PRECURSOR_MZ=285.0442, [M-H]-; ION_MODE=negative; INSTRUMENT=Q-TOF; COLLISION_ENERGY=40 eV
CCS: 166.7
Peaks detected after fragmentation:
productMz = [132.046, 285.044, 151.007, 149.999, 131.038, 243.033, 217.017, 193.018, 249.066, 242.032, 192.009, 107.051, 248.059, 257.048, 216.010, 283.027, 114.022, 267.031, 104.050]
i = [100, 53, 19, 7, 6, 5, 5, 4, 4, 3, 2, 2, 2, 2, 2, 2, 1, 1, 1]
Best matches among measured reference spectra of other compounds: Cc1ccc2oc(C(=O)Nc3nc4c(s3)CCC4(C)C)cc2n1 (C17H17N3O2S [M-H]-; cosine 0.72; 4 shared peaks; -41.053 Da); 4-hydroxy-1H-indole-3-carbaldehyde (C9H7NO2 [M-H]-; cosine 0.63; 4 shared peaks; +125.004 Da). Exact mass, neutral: 286.0509. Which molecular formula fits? C15H11ClN2O2. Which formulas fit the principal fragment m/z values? 249.066 C15H9N2O2-; 193.018 C9H6ClN2O-; 151.007 C7H4ClN2-; 149.999 C7H3ClN2-. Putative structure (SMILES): O=c1[nH]c(Cc2cccc(O)c2)nc2ccc(Cl)cc12.
